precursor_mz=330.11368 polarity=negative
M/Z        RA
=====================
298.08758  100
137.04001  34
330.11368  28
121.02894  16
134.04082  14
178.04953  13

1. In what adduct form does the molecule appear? [M-H]-
2. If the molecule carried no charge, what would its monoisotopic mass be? 331.1220
3. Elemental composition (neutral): C18H18FNO4
4. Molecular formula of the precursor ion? C18H17FNO4-
5. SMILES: COC(=O)c1ccc(C(=O)NCC(OC)c2cccc(F)c2)cc1
6. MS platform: Orbitrap ID-X
7. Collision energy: NCE 30%
